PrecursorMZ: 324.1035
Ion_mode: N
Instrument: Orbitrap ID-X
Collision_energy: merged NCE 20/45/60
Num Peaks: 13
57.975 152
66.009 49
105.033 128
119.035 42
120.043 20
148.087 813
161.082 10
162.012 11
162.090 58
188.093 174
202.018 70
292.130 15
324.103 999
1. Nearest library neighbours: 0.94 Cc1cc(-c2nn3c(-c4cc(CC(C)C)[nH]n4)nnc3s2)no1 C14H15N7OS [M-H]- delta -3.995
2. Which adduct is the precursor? [M-H]-
3. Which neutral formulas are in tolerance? C11H20FN3O5S (0.0 ppm), C15H15N7S (-0.6 ppm), C13H17FN5O2P (+1.2 ppm), C12H24NO5PS (-1.6 ppm), C14H16F5NO2 (+2.0 ppm); 30 CHNOPSFCl formulas within 5 ppm
4. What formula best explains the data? C15H15N7S
5. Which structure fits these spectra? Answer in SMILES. CC(C)Cc1cc(-c2nnc3sc(-c4ccncc4)nn23)n[nH]1
